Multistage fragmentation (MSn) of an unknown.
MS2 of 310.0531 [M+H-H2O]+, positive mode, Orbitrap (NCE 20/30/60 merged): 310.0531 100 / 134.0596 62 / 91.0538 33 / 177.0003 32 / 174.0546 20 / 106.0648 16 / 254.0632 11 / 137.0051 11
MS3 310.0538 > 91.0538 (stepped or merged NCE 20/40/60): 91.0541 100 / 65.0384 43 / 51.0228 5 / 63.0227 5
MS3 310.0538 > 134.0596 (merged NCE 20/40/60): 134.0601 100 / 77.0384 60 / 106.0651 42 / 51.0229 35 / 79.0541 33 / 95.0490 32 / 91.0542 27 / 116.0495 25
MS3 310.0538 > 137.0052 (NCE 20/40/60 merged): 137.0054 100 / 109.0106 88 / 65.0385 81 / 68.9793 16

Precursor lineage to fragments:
C17H12NO3S+ -(C9H4O2S)-> C8H8NO+
C17H12NO3S+ -(C10H7NO2)-> C7H5OS+
Formula: C17H13NO4S
Smiles: Cn1c(=O)c(Sc2ccccc2C(=O)O)c(O)c2ccccc21
